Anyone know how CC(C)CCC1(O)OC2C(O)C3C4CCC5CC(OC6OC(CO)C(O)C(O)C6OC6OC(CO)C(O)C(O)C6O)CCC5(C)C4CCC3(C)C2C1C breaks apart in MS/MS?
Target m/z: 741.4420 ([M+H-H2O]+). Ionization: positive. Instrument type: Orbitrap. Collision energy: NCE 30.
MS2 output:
mass=81.0697;height=20 <C6H9+>,mass=85.0283;height=83 <C4H5O2+>,mass=91.0389;height=25 <C3H7O3+>,mass=97.0285;height=37 <C5H5O2+>,mass=127.0391;height=37 <C6H7O3+>,mass=145.0497;height=33 <C6H9O4+>,mass=253.1960;height=100 <C19H25+>,mass=271.2065;height=38 <C19H27O+>
